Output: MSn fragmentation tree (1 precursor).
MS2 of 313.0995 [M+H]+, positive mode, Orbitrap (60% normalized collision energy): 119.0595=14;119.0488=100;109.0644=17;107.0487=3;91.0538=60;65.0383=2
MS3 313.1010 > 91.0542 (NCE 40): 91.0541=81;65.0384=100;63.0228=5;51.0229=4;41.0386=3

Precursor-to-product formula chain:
C17H17N2O2S+ -(C10H10N2O2S)-> C7H7+
Q: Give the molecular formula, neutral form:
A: C17H16N2O2S
Q: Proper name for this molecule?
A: N-(6-ethoxy-1,3-benzothiazol-2-yl)-2-methylbenzamide
Q: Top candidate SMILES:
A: c12cc(OCC)ccc1nc(NC(=O)c1ccccc1C)s2
